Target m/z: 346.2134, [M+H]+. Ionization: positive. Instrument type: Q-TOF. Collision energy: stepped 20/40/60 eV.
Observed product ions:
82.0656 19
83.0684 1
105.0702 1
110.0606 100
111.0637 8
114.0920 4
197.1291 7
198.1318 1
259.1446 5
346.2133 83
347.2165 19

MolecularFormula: C19H27N3O3. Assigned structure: Cc1ccccc1CC(=O)NC1CC(=O)N(CCN2CCOCC2)C1.
